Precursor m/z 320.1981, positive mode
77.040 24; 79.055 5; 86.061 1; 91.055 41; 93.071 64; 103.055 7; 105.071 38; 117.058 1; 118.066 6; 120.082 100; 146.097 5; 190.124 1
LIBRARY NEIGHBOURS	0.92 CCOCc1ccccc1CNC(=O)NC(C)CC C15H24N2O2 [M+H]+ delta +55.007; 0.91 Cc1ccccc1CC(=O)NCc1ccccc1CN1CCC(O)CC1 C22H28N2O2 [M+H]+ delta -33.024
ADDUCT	[M+H]+
FORMULA	C17H25N3O3
FRAGMENTS	120.082 C8H10N+; 105.071 C8H9+; 93.071 C7H9+; 91.055 C7H7+; 77.040 C6H5+
DIAGNOSTIC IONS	91.055 = benzyl/tropylium; 77.040 = phenyl
GROUPS	amide, tertiary amine, benzene ring, morpholine
SMILES	CC(=O)NC(C)C(=O)NCc1ccccc1CN1CCOCC1
INSTRUMENT	Bruker timsTOF Pro 2
COLLISION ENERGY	60 eV
